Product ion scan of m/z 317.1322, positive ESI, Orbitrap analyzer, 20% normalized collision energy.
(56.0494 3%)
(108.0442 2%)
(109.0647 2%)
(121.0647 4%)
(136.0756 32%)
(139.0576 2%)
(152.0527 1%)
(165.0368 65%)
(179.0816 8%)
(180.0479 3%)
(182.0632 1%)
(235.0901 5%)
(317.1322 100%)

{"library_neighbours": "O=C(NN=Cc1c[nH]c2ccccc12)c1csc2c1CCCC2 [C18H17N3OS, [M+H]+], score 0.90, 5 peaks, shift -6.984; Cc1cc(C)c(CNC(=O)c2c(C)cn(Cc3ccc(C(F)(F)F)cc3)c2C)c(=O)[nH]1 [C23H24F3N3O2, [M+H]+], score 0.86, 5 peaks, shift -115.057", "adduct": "[M+H]+", "formula": "C17H20N2O2S", "precursor_ion": "C17H21N2O2S+", "fragments": "179.0816 C9H11N2O2+; 165.0368 C9H9OS+; 136.0756 C8H10NO+", "smiles": "CCC(=NNC(=O)c1csc2c1CCCC2)c1ccc(C)o1"}
